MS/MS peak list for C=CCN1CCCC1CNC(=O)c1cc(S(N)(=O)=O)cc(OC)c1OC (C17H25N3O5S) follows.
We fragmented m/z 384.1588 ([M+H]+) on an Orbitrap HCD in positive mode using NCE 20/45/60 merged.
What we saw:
[41.039, 0.02] = C3H5+|[42.034, 0.02] = C2H4N+|[55.054, 0.09] = C4H7+|[70.065, 0.20] = C4H8N+|[82.065, 0.10] = C5H8N+|[84.081, 0.04] = C5H10N+|[96.081, 0.07] = C6H10N+|[110.096, 0.12] = C7H12N+|[124.112, 1.00] = C8H14N+|[201.009, 0.12] = C7H7NO4S+|[244.028, 0.56] = C9H10NO5S+|[384.159, 0.68] = C17H26N3O5S+
